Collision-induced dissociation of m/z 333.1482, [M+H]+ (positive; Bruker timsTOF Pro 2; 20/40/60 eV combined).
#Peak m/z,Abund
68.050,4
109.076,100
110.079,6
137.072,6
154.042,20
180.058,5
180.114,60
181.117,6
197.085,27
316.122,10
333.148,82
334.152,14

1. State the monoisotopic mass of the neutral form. 332.1404
2. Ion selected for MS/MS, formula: C17H22ClN4O+
3. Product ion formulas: 316.122 C17H19ClN3O+; 197.085 C10H14ClN2+; 180.114 C9H14N3O+; 154.042 C8H9ClN+; 109.076 C6H9N2+
4. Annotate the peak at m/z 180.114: C9H14N3O+
5. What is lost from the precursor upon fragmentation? H3N (ammonia) to 316.122
6. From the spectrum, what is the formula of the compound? C17H21ClN4O
7. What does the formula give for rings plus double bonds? 9
8. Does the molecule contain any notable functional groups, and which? amide; secondary amine; benzene ring; piperazine; pyrazole; aryl chloride
9. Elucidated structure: Cc1n[nH]c(C)c1CC(=O)N1CCNC(c2ccccc2Cl)C1
